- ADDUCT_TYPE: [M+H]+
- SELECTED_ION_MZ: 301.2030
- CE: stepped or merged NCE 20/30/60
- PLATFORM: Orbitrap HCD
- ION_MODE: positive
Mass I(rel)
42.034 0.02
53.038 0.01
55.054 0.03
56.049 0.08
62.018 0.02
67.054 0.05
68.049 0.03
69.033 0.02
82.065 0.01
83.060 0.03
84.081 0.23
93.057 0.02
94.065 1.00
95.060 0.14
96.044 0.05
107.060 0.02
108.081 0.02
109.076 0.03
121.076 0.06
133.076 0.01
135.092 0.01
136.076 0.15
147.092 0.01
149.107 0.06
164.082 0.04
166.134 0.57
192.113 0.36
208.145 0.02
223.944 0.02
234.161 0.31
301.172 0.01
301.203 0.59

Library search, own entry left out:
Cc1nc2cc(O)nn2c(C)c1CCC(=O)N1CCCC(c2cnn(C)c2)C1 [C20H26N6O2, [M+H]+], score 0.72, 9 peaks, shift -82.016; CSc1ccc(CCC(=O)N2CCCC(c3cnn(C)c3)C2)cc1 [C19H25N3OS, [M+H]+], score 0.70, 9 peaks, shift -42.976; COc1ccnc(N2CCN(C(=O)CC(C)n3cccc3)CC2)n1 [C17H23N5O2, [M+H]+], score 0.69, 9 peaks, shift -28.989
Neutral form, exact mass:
300.1950
Chemical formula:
C17H24N4O
Main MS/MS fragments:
234.161 C13H20N3O+; 192.113 C10H14N3O+; 166.134 C9H16N3+; 94.065 C6H8N+; 84.081 C5H10N+
Putative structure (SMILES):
c1cccn1C(C)CC(=O)N1CCC(c2ccnn2C)CC1
